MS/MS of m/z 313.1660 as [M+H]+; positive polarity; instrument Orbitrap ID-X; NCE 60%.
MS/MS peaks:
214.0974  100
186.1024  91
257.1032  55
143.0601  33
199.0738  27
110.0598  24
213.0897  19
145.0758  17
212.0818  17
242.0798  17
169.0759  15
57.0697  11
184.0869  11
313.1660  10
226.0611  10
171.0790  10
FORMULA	C17H20N4O2
SMILES	CCC(C)NC(=O)c1cc2c(=O)n3cccc(C)c3nc2n1C
